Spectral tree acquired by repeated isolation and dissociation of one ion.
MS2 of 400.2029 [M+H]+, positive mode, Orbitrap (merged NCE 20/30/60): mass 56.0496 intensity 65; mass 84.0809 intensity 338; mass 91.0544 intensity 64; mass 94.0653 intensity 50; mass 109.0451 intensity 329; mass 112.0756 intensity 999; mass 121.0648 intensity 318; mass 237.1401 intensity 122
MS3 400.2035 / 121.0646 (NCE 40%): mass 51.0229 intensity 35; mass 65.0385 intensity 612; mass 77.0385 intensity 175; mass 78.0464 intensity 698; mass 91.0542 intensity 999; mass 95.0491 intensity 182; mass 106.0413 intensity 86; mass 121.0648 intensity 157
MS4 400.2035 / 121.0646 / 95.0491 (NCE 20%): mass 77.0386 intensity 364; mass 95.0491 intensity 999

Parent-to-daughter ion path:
C22H27FN3O3+, minus C14H18FN3O2 gives C8H9O+, minus C2H2 gives C6H7O+
Question: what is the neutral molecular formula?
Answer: C22H26FN3O3
Question: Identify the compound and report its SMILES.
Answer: c1cc(F)ccc1CNC(=O)C1CCN(C(=O)NCc2cccc(OC)c2)CC1
